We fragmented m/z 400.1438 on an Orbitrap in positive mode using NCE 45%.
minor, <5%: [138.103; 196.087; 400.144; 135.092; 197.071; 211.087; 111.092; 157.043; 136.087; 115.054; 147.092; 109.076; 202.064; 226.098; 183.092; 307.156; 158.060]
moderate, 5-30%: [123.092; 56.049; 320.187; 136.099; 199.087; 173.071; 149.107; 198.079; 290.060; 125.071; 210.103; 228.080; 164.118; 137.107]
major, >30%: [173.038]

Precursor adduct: [M+H]+
Which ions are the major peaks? 199.087 C12H11N2O+; 173.038 C6H9N2O2S+; 56.049 C3H6N+
Label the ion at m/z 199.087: C12H11N2O+
What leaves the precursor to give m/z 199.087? C7H11N3O2S
Molecular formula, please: C19H21N5O3S
Give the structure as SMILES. Cc1nn(C)c(C)c1S(=O)(=O)N1CC(n2nc(-c3ccccc3)ccc2=O)C1
